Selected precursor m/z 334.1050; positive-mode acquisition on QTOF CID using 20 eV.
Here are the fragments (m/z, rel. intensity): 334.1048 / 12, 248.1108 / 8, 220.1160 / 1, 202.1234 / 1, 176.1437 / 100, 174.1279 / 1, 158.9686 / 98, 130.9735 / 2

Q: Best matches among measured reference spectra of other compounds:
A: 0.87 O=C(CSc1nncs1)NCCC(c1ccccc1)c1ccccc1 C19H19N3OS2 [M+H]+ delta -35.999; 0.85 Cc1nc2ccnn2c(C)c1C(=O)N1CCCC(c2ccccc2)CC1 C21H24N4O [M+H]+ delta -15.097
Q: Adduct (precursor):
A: [M+H]+
Q: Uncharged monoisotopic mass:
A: 333.0970
Q: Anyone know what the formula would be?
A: C16H19N3OS2
Q: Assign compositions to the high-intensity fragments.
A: 248.1108 C14H18NOS+; 176.1437 C12H18N+; 158.9686 C4H3N2OS2+
Q: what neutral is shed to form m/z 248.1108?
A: C2H2N2S
Q: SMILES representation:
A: O=C(CSc1nncs1)N1CCC(Cc2ccccc2)CC1
